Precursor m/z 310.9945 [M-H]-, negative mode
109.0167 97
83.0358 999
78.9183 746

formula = C11H10BrFN4O
fragments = 109.0167 C3HN4O-, 83.0358 C2H3N4-, 78.9183 Br-
smiles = O=C(CCc1ccc(Br)cc1F)Nc1nnc[nH]1
instrument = Bruker timsTOF Pro 2
collision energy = 60 eV
ccs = 243.0
